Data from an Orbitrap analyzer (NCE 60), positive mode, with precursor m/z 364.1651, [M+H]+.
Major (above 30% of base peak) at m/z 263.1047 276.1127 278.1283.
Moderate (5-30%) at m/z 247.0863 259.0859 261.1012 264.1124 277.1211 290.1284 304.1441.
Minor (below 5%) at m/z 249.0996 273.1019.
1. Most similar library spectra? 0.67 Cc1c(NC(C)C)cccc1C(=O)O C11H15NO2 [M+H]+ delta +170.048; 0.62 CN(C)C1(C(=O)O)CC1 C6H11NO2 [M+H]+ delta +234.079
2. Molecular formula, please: C21H21N3O3
3. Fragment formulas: 290.1284 C18H16N3O+; 278.1283 C17H16N3O+; 276.1127 C17H14N3O+; 264.1124 C16H14N3O+; 259.0859 C17H11N2O+
4. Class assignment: Quinoline carboxylic acids
5. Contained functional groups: carboxylic acid, benzene ring, pyridine
6. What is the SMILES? CNc1ncc(-c2ccc3c(=O)c(C(=O)O)cn(C4CC4)c3c2C)cc1C
7. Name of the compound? Ozenoxacin
